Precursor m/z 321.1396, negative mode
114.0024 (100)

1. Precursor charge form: [M-H]-
2. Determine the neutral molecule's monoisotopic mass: 322.1463
3. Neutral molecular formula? C15H22N4O2S
4. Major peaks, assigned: 114.0024 C4H4NOS-
5. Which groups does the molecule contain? amide; pyrazole; thiazole
6. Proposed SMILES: C(CC(=O)Nc1cc(C(C)(C)C)nn1C)n1c(C)csc1=O
7. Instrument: Bruker timsTOF Pro 2
8. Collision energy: 40 eV
9. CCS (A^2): 182.8
